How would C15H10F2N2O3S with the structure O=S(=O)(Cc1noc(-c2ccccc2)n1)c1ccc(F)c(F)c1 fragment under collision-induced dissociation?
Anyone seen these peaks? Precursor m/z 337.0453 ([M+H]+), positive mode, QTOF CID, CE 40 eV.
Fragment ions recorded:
77.0391 : 158 C6H5+
105.0341 : 1000
129.0580 : 67
132.9923 : 24
159.0560 : 26
160.0638 : 127
160.9875 : 87 C6H3F2OS+
